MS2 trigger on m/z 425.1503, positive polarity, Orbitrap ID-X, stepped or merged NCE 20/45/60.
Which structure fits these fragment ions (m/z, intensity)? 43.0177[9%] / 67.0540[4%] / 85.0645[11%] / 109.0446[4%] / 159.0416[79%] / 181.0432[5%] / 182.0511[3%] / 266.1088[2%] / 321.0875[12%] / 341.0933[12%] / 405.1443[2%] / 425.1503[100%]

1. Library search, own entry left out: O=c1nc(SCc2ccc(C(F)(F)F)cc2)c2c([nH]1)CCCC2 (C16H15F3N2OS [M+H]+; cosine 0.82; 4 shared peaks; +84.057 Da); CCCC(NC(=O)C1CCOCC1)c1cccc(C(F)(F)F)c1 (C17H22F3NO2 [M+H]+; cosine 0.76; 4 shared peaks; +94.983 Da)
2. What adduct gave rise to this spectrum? [M+H]+
3. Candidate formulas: C21H23F3N2O2S (-0.5 ppm), C13H27F3N4O4S2 (+1.0 ppm), C12H23F3N4O9 (+3.1 ppm), C12H22F5N6O3P (+4.5 ppm); 110 CHNOPSFCl formulas within 5 ppm
4. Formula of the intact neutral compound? C21H23F3N2O2S
5. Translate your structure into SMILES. O=c1nc(SCc2ccc(C(F)(F)F)cc2)c2c(n1CC1CCCO1)CCCC2
